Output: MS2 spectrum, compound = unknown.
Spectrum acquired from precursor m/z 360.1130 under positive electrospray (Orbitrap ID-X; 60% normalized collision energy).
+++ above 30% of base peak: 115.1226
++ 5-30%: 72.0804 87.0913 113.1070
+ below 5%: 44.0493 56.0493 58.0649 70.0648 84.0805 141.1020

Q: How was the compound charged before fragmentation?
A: [M+H]+
Q: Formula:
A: C15H22ClN3O3S
Q: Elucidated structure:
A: CCN1CCN(C(=O)NCCS(=O)(=O)c2ccc(Cl)cc2)CC1
